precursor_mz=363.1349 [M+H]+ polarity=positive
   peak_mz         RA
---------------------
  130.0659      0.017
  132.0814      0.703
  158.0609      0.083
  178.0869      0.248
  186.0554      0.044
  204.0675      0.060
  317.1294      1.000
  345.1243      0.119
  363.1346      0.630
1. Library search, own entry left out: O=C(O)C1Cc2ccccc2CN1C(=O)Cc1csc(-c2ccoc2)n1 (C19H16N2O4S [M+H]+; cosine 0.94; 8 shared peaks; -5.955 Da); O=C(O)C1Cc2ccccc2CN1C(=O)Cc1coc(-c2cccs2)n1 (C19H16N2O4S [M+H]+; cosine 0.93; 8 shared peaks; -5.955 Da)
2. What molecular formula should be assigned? C21H18N2O4
3. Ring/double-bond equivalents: 14
4. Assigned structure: O=C(O)C1Cc2ccccc2CN1C(=O)Cc1coc(-c2ccccc2)n1
5. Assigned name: 2-[2-(2-phenyl-1,3-oxazol-4-yl)acetyl]-1,2,3,4-tetrahydroisoquinoline-3-carboxylic acid
6. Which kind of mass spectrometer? Bruker timsTOF Pro 2
7. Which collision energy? 20 eV
8. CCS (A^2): 182.4
